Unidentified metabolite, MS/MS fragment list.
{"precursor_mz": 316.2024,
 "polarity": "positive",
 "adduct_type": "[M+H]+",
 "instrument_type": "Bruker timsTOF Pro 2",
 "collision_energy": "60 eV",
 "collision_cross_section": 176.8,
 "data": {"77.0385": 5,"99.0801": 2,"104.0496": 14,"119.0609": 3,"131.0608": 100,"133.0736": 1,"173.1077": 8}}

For [M+H]+ the neutral molecule weighs 316.2024 - 1.0073 = 315.1951.
formula_candidates=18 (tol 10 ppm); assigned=C18H25N3O2; error=+1.4 ppm; rdbe=8
Explaining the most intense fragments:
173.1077 C11H13N2+, loss of C7H13NO2
131.0608 C8H7N2+, loss of C10H19NO2
104.0496 C7H6N+, loss of C11H20N2O2
77.0385 C6H5+, loss of C12H21N3O2; phenyl
Output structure CC1OCCCC1C(=O)NCc1nc2ccccc2n1C(C)C, formula C18H25N3O2.
